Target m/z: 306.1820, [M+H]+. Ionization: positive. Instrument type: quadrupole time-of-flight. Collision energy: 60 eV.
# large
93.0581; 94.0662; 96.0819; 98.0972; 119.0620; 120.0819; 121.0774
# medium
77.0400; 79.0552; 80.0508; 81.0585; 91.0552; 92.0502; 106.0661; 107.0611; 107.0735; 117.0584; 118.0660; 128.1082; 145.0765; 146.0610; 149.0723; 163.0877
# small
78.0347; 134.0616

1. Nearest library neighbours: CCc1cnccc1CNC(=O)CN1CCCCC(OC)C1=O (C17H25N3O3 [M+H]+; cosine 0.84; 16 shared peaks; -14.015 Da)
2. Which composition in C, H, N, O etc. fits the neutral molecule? C16H23N3O3
3. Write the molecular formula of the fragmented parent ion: C16H24N3O3+
4. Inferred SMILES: COC1CCCCN(CC(=O)NCc2ccncc2C)C1=O
